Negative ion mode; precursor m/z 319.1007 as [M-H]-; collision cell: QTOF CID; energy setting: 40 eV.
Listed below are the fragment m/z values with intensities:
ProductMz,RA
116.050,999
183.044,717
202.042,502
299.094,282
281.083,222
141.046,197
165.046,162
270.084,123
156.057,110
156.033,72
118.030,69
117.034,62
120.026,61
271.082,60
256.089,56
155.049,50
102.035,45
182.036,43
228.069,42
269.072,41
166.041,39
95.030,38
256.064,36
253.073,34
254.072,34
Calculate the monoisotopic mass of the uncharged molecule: 320.1073. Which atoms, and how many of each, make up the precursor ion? C18H12FN4O-. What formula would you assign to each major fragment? 299.094 C18H11N4O-, 281.083 C18H9N4-, 202.042 C10H5FN3O-, 183.044 C10H5N3O-, 116.050 C8H6N-. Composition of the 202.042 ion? C10H5FN3O-. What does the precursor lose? FH (hydrogen fluoride) to 299.094. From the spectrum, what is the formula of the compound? C18H13FN4O. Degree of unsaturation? 14. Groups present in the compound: amide; nitrile; benzene ring; pyrazole; aryl fluoride. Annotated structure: Cc1c(C#N)cccc1C(=O)Nc1cn[nH]c1-c1ccccc1F. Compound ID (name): 3-cyano-N-[3-(2-fluorophenyl)-1H-pyrazol-4-yl]-2-methylbenzamide.
